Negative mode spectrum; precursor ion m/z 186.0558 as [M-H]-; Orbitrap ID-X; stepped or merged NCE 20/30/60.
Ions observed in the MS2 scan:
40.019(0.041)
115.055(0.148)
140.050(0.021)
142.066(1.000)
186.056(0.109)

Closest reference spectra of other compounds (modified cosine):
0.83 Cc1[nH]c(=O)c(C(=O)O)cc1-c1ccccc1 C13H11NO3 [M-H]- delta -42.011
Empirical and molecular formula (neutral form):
C11H9NO2
Fragment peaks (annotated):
142.066 C10H8N-
What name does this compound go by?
5-Phenyl-1H-pyrrole-2-carboxylic acid
Tentative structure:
O=C(O)c1ccc(-c2ccccc2)[nH]1
